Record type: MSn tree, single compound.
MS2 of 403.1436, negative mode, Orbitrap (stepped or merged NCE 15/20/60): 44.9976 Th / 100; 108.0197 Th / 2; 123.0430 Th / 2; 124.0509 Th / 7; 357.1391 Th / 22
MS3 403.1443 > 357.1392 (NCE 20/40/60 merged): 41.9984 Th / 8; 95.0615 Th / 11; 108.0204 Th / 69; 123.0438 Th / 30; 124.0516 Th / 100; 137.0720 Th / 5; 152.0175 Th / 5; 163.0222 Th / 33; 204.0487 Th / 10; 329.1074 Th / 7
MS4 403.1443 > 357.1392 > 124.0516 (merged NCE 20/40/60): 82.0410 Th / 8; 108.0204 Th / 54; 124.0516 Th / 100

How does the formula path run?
C19H23N4O4S- -(CH2O2)-> C18H21N4O2S- -(C13H15NOS)-> C5H6N3O-
Adduct	[M+HCOO]-
Formula	C18H22N4O2S
Smiles	CCSc1ccccc1C(=O)N1CCC(n2cc(NC(C)=O)cn2)C1
